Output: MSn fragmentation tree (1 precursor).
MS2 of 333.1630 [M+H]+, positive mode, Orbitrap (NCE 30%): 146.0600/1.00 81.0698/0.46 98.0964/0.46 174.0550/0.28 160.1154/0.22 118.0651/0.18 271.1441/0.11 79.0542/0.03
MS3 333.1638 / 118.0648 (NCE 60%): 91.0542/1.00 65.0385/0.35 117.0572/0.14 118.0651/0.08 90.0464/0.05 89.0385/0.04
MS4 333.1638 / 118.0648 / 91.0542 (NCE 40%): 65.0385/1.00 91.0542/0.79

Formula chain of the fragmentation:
C18H25N2O2S+, minus C10H17NO2S gives C8H8N+, minus CHN gives C7H7+
From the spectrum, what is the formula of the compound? C18H24N2O2S
Give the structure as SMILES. CCSC1CCCCN(C(=O)CN2C(=O)Cc3ccccc32)C1
